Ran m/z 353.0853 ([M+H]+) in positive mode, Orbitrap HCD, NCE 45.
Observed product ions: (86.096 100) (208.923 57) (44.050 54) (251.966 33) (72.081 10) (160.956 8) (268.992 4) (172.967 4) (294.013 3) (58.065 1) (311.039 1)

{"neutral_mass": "352.0779", "fragments": "251.966 C8H8Cl2NO2S+; 208.923 C6H3Cl2O2S+; 86.096 C5H12N+; 72.081 C4H10N+; 44.050 C2H6N+", "formula": "C14H22Cl2N2O2S", "groups": "secondary amine; sulfonamide; benzene ring; aryl chloride", "smiles": "CC(C)NCCN(C(C)C)S(=O)(=O)c1ccc(Cl)cc1Cl"}
